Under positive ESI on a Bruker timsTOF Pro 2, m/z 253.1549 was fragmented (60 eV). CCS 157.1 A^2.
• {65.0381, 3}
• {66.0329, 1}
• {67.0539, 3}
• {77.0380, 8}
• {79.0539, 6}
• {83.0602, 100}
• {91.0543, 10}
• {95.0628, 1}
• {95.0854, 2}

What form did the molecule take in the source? [M+H]+
Formula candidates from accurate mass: C13H20N2O3 (+0.9 ppm), C7H21N6O2P (+5.0 ppm), C11H25O4P (-5.6 ppm), C13H23ClF2 (+7.9 ppm), C13H20F4 (-9.9 ppm); 10 CHNOPSFCl formulas within 10 ppm
Formula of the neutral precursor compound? C13H20N2O3
What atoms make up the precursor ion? C13H21N2O3+
Product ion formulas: 91.0543 C7H7+; 83.0602 C4H7N2+; 79.0539 C6H7+; 77.0380 C6H5+; 67.0539 C5H7+
Equivalents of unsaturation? 5
Predicted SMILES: Cc1cnn(C(C)(CC2CCOCC2)C(=O)O)c1
